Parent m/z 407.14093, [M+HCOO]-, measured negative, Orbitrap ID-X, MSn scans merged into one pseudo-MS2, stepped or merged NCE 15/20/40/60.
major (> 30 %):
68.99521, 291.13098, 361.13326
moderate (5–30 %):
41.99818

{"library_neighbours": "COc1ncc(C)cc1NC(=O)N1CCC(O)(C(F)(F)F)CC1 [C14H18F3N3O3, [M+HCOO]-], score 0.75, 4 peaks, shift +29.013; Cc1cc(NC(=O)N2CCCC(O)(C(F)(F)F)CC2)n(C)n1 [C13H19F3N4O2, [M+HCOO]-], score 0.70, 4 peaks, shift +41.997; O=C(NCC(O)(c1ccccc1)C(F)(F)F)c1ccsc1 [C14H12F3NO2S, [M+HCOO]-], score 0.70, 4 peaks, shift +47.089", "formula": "C14H20F6N2O2", "diagnostic_ions": "41.99818 = cyanate", "smiles": "CC1(C)CC(NC(=O)C(F)(F)F)CC(C)(CNC(=O)C(F)(F)F)C1", "name": "2,2,2-trifluoro-N-({1,3,3-trimethyl-5-[(trifluoroacetyl)amino]cyclohexyl}methyl)acetamide"}
